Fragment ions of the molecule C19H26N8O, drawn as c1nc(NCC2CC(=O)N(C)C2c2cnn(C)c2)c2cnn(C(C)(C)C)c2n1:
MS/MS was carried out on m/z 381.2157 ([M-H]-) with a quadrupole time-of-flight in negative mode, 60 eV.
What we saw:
n	Product m/z	Relative	Ion
1	134.0471	100	C5H4N5-
2	190.1097	33	C9H12N5-
3	133.0394	26	C7H5N2O-
4	146.0472	10	C6H4N5-
5	92.0248	9
6	121.0766	7	C7H9N2-
7	148.0617	7	C6H6N5-
8	117.0207	6	C5HN4-
9	107.0359	6
10	118.0292	4
11	65.0143	2	C3HN2-
Ion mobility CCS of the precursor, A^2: 195.5
